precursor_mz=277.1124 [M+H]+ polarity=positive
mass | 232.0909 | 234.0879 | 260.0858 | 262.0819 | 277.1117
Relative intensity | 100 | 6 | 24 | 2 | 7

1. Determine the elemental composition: C13H16N4OS
2. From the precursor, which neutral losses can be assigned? H3N (ammonia) to 260.0858; CH3NO (formamide (or NH3 + CO)) to 232.0909
3. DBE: 8
4. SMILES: CCC(Sc1nnc(-c2ccc(C)cc2)[nH]1)C(N)=O
5. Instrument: Bruker timsTOF Pro 2
6. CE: 20 eV
7. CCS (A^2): 163.8
